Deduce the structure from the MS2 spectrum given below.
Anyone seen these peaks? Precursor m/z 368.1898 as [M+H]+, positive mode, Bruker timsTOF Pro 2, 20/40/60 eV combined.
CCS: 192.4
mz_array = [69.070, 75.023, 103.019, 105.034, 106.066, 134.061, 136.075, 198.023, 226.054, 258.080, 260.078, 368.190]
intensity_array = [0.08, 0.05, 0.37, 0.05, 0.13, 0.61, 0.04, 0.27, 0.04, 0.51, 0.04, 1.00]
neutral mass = 367.1817
precursor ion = C19H30NO4S+
fragments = 258.080 C11H16NO4S+, 198.023 C8H8NO3S+, 134.061 C8H8NO+, 106.066 C7H8N+, 103.019 C7H3O+
diagnostic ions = 105.034 = benzoyl
formula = C19H29NO4S
rdbe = 6
groups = amide; methoxy; benzene ring
smiles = COCCS(=O)(=O)c1ccc(C(=O)N(C)C2CCC(C)(C)CC2)cc1
